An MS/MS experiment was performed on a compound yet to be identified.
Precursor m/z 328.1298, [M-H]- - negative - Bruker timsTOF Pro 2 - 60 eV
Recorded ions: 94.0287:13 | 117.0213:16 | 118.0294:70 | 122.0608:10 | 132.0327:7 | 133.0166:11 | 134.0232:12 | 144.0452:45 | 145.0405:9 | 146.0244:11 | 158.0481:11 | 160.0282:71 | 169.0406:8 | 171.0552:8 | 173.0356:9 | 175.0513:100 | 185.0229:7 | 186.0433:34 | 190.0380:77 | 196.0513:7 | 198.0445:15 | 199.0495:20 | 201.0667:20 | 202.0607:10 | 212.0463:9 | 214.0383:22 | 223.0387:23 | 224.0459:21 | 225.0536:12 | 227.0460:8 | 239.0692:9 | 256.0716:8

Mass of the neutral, [M-H]- basis: 328.1298 + 1.0073 = 329.1371 Da
Of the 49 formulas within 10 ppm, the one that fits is C17H19N3O4 (-1.5 ppm, RDBE 10).
Fragment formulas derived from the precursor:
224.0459 C12H6N3O2-, loss of C5H12O2
214.0383 C11H6N2O3-, loss of C6H12NO
201.0667 C11H9N2O2-, loss of C6H9NO2
199.0495 C11H7N2O2-, loss of C6H11NO2
190.0380 C9H6N2O3-, loss of C8H12NO
186.0433 C10H6N2O2-, loss of C7H12NO2
175.0513 C9H7N2O2-, loss of C8H11NO2
144.0452 C9H6NO-, loss of C8H12N2O3
118.0294 C7H4NO-, loss of C10H14N2O3
Annotation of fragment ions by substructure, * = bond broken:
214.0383 *c1nc(C(=O)Nc2ccc(OC)cc2*)co1
175.0513 *C(=O)Nc1ccc(*)cc1C(=O)NC
118.0294 *Nc1ccc(OC)cc1*
Answer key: 2-cyclobutyl-N-[4-methoxy-2-(methylcarbamoyl)phenyl]-1,3-oxazole-4-carboxamide (C17H19N3O4); SMILES CNC(=O)c1cc(OC)ccc1NC(=O)c1coc(C2CCC2)n1
